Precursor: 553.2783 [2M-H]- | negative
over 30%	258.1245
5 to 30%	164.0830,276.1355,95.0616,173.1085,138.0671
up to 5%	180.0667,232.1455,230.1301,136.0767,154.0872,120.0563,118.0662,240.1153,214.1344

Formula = C14H19N3O3
Groups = carboxylic acid; amide; pyrazole
Smiles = Cc1n[nH]c(C(=O)NC2CC3CC(C(=O)O)CC32)c1C
Name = rac-(1R,5R,6S)-6-(3,4-dimethyl-1H-pyrazole-5-amido)bicyclo[3.2.0]heptane-3-carboxylic acid
Instrument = Bruker timsTOF Pro 2
Collision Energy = 60 eV
Ccs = 235.2
